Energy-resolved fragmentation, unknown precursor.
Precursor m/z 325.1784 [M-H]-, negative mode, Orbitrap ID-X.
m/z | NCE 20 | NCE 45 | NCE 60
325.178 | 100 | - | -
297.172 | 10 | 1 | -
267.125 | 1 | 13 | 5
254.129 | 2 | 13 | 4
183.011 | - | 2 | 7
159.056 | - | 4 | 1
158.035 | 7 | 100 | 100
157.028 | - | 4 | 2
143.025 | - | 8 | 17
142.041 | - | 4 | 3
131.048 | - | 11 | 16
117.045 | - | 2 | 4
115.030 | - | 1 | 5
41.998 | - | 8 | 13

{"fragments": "41.998 CNO-", "formula": "C17H22N6O", "smiles": "n1(CC)nnnc1-c1cccc(NC(=O)N2CCC(C3CC3)C2)c1"}
